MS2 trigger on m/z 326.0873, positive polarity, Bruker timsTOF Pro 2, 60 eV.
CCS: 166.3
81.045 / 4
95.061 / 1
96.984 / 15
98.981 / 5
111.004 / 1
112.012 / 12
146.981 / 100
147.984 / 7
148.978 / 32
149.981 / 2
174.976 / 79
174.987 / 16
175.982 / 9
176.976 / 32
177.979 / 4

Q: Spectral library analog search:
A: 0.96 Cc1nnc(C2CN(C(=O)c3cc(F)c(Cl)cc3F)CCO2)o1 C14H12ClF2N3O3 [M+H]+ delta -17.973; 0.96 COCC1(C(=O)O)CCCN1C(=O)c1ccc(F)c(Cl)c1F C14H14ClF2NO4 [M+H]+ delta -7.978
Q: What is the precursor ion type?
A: [M+H]+
Q: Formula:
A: C15H14ClF2N3O
Q: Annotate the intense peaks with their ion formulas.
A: 174.976 C7H2ClF2O+; 146.981 C6H2ClF2+; 112.012 C6H2F2+; 81.045 C4H5N2+
Q: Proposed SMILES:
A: O=C(c1cc(F)c(F)cc1Cl)N1CCCC(c2ccn[nH]2)C1
